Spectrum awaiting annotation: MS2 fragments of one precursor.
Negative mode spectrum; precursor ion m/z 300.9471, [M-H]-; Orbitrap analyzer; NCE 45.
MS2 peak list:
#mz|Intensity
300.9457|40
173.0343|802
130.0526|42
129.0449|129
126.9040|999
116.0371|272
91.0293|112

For [M-H]- the neutral molecule weighs 300.9471 + 1.0073 = 301.9544.
The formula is C9H7IN2O2 (-2.8 ppm, RDBE 7).
Candidate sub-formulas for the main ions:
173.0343 C9H5N2O2-, loss of hydrogen iodide (HI)
130.0526 C8H6N2-, loss of CIO2
129.0449 C8H5N2-, loss of CHIO2
126.9040 I-, loss of C9H6N2O2; iodide
116.0371 C7H4N2-, loss of C2H2IO2
Which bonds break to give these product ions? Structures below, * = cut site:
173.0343 *c1cc2cn[nH]c2cc1C(=O)OC
116.0371 *c1cc2cn[nH]c2cc1*
Result: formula C9H7IN2O2, SMILES COC(=O)c1cc2[nH]ncc2cc1I
